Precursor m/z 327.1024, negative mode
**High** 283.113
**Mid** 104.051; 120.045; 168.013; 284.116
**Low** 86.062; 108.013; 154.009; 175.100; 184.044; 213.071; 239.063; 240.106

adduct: [M-H]-
formula: C14H20N2O5S
fragments: 283.113 C13H19N2O3S-, 184.044 C8H10NO2S-, 168.013 C7H6NO2S-, 108.013 C2H6NO2S-, 104.051 C7H6N-
smiles: CCNS(=O)(=O)c1ccc(CNC(=O)C(C)(C)C(=O)O)cc1
instrument: Bruker timsTOF Pro 2
collision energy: stepped 20/40/60 eV
ccs: 172.3
